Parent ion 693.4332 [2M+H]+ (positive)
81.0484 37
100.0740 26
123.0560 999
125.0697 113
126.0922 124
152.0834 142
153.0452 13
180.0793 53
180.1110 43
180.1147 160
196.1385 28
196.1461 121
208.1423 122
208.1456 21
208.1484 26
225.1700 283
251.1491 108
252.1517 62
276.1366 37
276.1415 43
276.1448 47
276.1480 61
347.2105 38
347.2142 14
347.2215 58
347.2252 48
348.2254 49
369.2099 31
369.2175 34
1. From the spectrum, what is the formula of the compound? C17H26N6O2
2. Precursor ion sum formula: C34H53N12O4+
3. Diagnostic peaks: 100.0740 = methylene-morpholinium
4. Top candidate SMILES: c1(CCC(=O)NCC2OCCN(CC)C2c2ccnn2C)c[nH]cn1
5. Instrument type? Bruker timsTOF Pro 2
6. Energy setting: 60 eV
7. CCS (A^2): 268.7
